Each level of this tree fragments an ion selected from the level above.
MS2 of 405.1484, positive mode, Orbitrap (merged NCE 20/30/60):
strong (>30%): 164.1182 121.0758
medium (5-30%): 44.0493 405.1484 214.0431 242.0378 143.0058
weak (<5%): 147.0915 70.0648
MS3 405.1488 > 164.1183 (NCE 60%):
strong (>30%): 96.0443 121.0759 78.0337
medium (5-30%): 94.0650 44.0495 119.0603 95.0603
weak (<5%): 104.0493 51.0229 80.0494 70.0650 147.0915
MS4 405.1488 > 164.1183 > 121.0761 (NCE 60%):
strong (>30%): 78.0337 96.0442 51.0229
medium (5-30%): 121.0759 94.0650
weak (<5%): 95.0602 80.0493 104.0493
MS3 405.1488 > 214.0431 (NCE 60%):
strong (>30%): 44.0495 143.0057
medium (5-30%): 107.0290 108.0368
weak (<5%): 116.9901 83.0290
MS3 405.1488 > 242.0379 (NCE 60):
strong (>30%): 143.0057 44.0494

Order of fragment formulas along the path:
C20H23ClFN4O2+ -(C11H9ClFNO2)-> C9H14N3+ -(C2H5N)-> C7H9N2+
C20H23ClFN4O2+ -(C10H13N3O)-> C10H10ClFNO+
C20H23ClFN4O2+ -(C9H13N3)-> C11H10ClFNO2+
Which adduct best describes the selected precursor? [M+H]+. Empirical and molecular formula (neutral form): C20H22ClFN4O2. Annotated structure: CC(NC(=O)Cc1c(F)cccc1Cl)C(=O)N1CCN(c2ccccn2)CC1. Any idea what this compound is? 2-(2-CHLORO-6-FLUOROPHENYL)-N-{1-OXO-1-[4-(PYRIDIN-2-YL)PIPERAZIN-1-YL]PROPAN-2-YL}ACETAMIDE.
